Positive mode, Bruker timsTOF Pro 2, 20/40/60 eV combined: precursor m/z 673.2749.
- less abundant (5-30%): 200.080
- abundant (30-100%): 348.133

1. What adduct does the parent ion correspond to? [2M+Na]+
2. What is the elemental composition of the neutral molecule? C18H19N3O3
3. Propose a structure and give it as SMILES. c1(NC(=O)Cc2ccccc2OC)ncccc1OCCCC#N
